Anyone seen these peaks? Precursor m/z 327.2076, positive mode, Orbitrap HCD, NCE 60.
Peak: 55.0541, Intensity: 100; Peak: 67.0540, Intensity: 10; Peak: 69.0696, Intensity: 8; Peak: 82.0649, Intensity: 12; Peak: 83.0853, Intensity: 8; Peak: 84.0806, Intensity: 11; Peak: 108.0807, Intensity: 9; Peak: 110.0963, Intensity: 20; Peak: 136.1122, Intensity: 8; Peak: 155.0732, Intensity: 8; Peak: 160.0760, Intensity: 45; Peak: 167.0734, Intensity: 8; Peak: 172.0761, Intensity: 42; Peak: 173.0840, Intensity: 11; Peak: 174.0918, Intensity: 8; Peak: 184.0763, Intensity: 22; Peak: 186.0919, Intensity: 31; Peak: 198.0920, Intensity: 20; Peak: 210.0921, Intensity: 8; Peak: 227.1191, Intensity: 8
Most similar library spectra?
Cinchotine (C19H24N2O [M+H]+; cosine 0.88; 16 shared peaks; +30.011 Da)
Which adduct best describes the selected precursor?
[M+H]+
Candidate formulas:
C15H29F3N2S (-0.1 ppm), C14H32Cl2N4 (-0.2 ppm), C13H26N8S (+0.6 ppm), C11H28FN6O2P (+2.4 ppm), C20H26N2O2 (+2.7 ppm); 15 CHNOPSFCl formulas within 5 ppm
Candidate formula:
C20H26N2O2
Which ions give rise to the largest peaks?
186.0919 C12H12NO+; 184.0763 C12H10NO+; 172.0761 C11H10NO+; 160.0760 C10H10NO+; 55.0541 C4H7+
Any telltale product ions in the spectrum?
84.0806 = tetrahydropyridinium (piperidine type)
What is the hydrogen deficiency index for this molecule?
9
Classification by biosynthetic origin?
Alkaloids; Tryptophan alkaloids
Structure, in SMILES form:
CCC1CN2CCC1CC2C(O)c1ccnc2ccc(OC)cc12
